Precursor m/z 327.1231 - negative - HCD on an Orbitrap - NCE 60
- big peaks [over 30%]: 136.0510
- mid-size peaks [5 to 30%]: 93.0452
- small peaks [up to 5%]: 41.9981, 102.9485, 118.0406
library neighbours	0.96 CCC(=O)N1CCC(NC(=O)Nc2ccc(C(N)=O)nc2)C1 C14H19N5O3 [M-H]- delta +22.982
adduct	[M+Cl]-
formula	C14H20N4O3
fragments	136.0510 C6H6N3O-, 93.0452 C5H5N2-, 41.9981 CNO-
groups	amide, urea, pyridine
smiles	CC1(C)CC(NC(=O)Nc2ccc(C(N)=O)nc2)CCO1
